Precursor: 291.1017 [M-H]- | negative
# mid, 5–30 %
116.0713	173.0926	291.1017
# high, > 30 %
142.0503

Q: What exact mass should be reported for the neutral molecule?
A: 292.1093
Q: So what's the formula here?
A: C11H20N2O5S
Q: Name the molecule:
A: (2R)-2-{[(1,1-dioxo-1lambda6-thiolan-3-yl)(methyl)carbamoyl]amino}-3-methylbutanoic acid
Q: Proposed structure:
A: CC(C)C(NC(=O)N(C)C1CCS(=O)(=O)C1)C(=O)O
Q: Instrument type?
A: Orbitrap ID-X
Q: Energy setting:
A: NCE 15
